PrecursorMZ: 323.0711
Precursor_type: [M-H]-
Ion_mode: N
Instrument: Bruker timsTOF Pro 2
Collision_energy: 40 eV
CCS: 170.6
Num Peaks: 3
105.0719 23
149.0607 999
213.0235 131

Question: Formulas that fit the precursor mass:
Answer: C9H15Cl2FN8 (+0.9 ppm), C14H16N2O5S (+1.2 ppm), C9H14ClF5N4O (+2.3 ppm), C12H21O6PS (-3.9 ppm); 87 CHNOPSFCl formulas within 10 ppm
Question: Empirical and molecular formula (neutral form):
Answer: C14H16N2O5S
Question: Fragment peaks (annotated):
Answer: 213.0235 C9H9O4S-; 149.0607 C9H9O2-
Question: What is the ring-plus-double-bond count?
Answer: 8
Question: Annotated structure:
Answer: CCc1oncc1NS(=O)(=O)c1cc(C(=O)O)cc(C)c1C
